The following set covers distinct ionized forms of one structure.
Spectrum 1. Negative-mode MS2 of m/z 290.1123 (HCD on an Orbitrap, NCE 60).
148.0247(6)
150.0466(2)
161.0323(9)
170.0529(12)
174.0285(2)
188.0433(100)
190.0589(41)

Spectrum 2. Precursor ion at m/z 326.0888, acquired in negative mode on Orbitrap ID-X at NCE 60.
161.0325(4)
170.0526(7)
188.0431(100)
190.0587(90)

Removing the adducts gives 291.1196 from 290.1123 as [M-H]-, 291.1194 from 326.0888 as [M+Cl]-.
Question: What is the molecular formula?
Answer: C12H16F3N3O2
Question: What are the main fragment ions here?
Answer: from the [M-H]- precursor, 190.0589 C7H7F3N3-, 188.0433 C7H5F3N3-, 170.0529 C7H6F2N3-, 148.0247 C5H3F3N2-
Question: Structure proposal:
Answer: CC(C)(C)OC(=O)N1CCc2c(C(F)(F)F)n[nH]c2C1
